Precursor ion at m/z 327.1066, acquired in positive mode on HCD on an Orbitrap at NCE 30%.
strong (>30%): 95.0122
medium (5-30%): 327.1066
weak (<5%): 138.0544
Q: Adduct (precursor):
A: [M+H]+
Q: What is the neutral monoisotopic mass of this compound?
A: 326.0991
Q: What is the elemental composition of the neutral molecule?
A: C14H13F3N4O2
Q: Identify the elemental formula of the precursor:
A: C14H14F3N4O2+
Q: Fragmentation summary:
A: 95.0122 C5H3O2+
Q: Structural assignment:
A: O=C(c1ccoc1)N1CCN(c2ccc(C(F)(F)F)nn2)CC1
